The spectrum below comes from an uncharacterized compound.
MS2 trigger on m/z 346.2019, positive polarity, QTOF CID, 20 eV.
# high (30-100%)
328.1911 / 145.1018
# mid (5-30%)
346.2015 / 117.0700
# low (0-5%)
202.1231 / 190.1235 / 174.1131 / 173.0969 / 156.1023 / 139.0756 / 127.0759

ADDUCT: [M+H]+
FORMULA: C20H27NO4
SMILES: Cc1ccccc1C1(C(=O)NCC(C(=O)O)C2CCOCC2)CCC1
